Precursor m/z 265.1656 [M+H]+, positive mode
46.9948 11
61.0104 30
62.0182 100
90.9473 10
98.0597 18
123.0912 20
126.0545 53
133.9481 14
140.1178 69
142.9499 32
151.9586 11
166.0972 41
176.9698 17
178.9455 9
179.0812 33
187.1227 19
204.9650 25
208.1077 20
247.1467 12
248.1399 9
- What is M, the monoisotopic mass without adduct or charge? 264.1586
- Formula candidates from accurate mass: C13H20N4O2 (-1.1 ppm), C8H21ClN8 (+2.1 ppm), C12H24O6 (+3.9 ppm); 4 CHNOPSFCl formulas within 5 ppm
- Deduce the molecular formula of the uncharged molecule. C13H20N4O2
- Which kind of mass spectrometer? Orbitrap ID-X
- CE: 30% (normalized)
